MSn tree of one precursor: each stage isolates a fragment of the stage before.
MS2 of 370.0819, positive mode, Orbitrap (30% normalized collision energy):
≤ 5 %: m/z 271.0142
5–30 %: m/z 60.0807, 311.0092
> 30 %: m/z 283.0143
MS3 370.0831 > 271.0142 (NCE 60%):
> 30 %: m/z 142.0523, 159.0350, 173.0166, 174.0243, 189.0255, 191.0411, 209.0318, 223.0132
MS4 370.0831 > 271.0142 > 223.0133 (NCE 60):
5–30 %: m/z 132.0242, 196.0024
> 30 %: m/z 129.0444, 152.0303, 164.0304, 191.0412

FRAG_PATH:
C16H15F3N3O2S+ -(C5H9NO)-> C11H6F3N2OS+ -(CHFO)-> C10H5F2N2S+
Adduct	[M+H]+
Formula	C16H14F3N3O2S
Smiles	CCCNC(=O)CSc1nc(-c2ccco2)cc(C(F)(F)F)c1C#N
